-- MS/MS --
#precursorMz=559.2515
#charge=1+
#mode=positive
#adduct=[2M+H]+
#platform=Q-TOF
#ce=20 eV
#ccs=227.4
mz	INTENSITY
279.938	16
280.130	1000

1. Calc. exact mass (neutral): 279.1219
2. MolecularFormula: C13H17N3O4
3. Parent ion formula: C26H35N6O8+
